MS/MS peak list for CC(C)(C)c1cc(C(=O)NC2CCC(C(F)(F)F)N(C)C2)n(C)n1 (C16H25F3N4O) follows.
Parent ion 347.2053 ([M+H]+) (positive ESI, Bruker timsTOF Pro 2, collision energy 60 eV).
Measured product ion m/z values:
68.050 2 C4H6N+
81.045 6 C4H5N2+
82.065 18 C5H8N+
93.058 2
94.065 3 C6H8N+
96.081 17 C6H10N+
97.089 20 C6H11N+
107.061 3 C6H7N2+
109.041 4 C5H5N2O+
110.022 4 C3H3F3N+
112.037 16 C3H5F3N+
116.087 3 C6H11FN+
121.076 15 C7H9N2+
122.084 24 C7H10N2+
138.053 29 C5H7F3N+
150.079 5 C8H10N2O+
151.060 3
164.069 2 C7H9F3N+
165.103 89 C9H13N2O+
166.084 100 C7H11F3N+
CCS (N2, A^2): 187.8
